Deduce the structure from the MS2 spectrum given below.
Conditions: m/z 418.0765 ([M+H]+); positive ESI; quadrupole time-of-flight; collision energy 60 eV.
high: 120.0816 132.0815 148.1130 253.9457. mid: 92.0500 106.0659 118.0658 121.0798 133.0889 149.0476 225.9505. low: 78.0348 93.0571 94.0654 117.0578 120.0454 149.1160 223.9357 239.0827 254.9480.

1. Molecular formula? C19H20BrN3O3
2. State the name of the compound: 6-bromo-N-[3-methyl-2-(pyridin-3-yl)butyl]-3-oxo-3,4-dihydro-2H-1,4-benzoxazine-7-carboxamide
3. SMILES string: CC(C)C(CNC(=O)c1cc2c(cc1Br)NC(=O)CO2)c1cccnc1
